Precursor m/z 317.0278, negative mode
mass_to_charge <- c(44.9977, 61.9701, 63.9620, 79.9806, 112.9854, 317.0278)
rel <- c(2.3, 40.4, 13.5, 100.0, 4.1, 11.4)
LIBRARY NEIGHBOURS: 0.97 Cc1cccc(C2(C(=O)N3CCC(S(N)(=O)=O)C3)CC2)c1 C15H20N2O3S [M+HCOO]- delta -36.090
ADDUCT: [M-H]-
CANDIDATE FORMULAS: C10H14Cl2F2N2O3 (+0.4 ppm), C11H12ClFN4O2S (-0.9 ppm), C8H15FN2O6S2 (-1.5 ppm), C19H8ClFN2 (-2.9 ppm), C9H11N4O7P (-4.6 ppm); 47 CHNOPSFCl formulas within 5 ppm
FORMULA: C11H12ClFN4O2S
FRAGMENTS: 79.9806 H2NO2S-; 63.9620 O2S-; 61.9701 NOS-
NAME: 2-{1-[(3-chloro-4-fluorophenyl)methyl]-1H-1,2,3-triazol-4-yl}ethane-1-sulfonamide
SMILES: NS(=O)(=O)CCc1cn(Cc2ccc(F)c(Cl)c2)nn1
INSTRUMENT: Orbitrap ID-X
COLLISION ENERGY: merged NCE 15/20/60
